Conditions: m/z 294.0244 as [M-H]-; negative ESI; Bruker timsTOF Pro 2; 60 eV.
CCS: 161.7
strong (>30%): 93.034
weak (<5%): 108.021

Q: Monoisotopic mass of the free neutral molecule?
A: 295.0326
Q: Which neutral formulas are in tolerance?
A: C13H10FNO4S (+0.7 ppm), C10H11F2NO5S (-3.1 ppm), C8H10F5NO3S (+5.2 ppm), C10H10N5O2PS (+8.1 ppm); 55 CHNOPSFCl formulas within 10 ppm
Q: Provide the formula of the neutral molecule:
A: C10H11F2NO5S
Q: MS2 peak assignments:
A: 93.034 C6H5O-
Q: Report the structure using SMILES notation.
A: CN(CC(=O)O)S(=O)(=O)c1ccccc1OC(F)F
